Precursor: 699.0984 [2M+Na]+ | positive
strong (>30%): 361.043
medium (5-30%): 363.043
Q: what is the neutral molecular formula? C12H13F3N2O4S
Instrument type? Bruker timsTOF Pro 2
CE: stepped 20/40/60 eV
CCS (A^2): 237.3
